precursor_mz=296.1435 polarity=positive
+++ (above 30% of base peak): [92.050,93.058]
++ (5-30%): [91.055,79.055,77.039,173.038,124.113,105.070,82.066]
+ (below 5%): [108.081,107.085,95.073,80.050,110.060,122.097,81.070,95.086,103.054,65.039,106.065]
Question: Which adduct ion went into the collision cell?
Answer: [M+H]+
Question: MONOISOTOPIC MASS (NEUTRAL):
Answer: 295.1354
Question: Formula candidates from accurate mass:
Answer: C12H15F2N7 (+1.8 ppm), C14H21N3O2S (+2.6 ppm), C11H19F6NO (-2.9 ppm), C16H19F2NO2 (-7.3 ppm); 22 CHNOPSFCl formulas within 10 ppm
Question: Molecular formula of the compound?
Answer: C14H21N3O2S
Question: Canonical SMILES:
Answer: C1CC2(CN)CCC1CN2S(=O)(=O)c1ccc(C)nc1
Question: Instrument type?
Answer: Bruker timsTOF Pro 2
Question: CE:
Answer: 60 eV
Question: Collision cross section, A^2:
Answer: 167.5
